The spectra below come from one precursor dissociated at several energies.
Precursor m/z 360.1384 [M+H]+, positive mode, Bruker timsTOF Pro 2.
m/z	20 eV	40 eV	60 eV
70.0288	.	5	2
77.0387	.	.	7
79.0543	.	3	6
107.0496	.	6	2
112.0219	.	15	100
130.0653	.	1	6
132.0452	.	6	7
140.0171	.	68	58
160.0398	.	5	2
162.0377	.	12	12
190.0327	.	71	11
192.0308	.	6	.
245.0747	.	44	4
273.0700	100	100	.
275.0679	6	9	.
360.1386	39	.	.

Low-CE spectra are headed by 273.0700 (C14H13N2O2S+); high-CE spectra are headed by 112.0219 (C5H6NS+).
Fragments: 273.0700 C14H13N2O2S+, 245.0747 C13H13N2OS+, 140.0171 C6H6NOS+, 112.0219 C5H6NS+
Formula: C18H21N3O3S
Smiles: C(=O)(Nc1ccc(C)c(C(=O)N2CCOCC2)c1)c1cnc(CC)s1
